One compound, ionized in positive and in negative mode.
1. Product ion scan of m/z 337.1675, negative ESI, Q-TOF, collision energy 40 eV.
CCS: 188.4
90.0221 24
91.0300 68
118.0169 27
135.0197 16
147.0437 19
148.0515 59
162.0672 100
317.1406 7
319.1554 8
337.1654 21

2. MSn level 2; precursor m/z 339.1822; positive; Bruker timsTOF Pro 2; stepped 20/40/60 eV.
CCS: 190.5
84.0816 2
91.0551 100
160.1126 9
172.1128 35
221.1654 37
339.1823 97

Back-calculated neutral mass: 338.1748 from 337.1675 as [M-H]-, 338.1749 from 339.1822 as [M+H]+.
Question: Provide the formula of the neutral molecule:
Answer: C19H22N4O2
Question: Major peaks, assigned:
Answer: from the [M-H]- precursor, 162.0672 C8H8N3O-; 148.0515 C7H6N3O-; 118.0169 C6H2N2O-; 91.0300 C5H3N2-; 90.0221 C5H2N2-
Question: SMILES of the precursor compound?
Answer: CN(CC1(O)CCN(Cc2ccccc2)C1)C(=O)c1cc(C#N)c[nH]1
